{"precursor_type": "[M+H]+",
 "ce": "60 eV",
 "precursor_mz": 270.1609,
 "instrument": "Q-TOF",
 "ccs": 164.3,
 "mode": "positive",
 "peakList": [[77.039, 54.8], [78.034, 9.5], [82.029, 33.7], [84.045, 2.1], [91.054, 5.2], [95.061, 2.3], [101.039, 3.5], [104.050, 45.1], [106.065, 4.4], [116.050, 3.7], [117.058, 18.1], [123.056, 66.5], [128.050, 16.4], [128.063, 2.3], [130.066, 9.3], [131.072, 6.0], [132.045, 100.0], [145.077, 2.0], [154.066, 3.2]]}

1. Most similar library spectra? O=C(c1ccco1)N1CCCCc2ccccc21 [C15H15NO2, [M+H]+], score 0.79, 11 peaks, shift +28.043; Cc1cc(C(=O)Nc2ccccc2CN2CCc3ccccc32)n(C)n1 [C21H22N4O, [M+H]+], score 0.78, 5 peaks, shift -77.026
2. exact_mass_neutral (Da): 269.1528
3. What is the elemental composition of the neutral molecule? C16H19N3O
4. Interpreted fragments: 132.045 C8H6NO+, 123.056 C6H7N2O+, 104.050 C7H6N+, 82.029 C4H4NO+, 77.039 C6H5+
5. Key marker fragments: 91.054 = benzyl/tropylium, 77.039 = phenyl
6. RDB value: 9
7. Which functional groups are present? amide, benzene ring, pyrazole
8. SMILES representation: Cc1nn(C)cc1C(=O)N1CCCCc2ccccc21
